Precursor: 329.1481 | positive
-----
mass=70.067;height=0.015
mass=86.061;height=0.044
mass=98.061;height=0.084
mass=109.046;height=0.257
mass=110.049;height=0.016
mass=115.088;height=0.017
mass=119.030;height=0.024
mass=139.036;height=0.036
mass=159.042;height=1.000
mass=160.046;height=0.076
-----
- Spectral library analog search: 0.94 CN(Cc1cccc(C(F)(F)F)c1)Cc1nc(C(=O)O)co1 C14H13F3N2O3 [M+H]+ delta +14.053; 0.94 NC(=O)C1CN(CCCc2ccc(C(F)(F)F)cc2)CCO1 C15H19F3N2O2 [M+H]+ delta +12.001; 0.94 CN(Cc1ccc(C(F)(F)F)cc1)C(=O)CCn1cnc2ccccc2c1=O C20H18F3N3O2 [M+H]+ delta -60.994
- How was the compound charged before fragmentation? [M+H]+
- What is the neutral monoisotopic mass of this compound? 328.1399
- Which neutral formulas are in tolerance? C16H19F3N2O2 (+2.9 ppm), C15H30Cl2OS (+4.2 ppm), C13H20N4O6 (+7.7 ppm), C14H27F2O2PS (-8.9 ppm); 50 CHNOPSFCl formulas within 10 ppm
- State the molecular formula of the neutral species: C16H19F3N2O2
- What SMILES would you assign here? CC(Cc1ccc(C(F)(F)F)cc1)C(=O)N1CCC(C(N)=O)C1
- Which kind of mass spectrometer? Bruker timsTOF Pro 2
- Collision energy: 60 eV
- CCS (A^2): 170.2
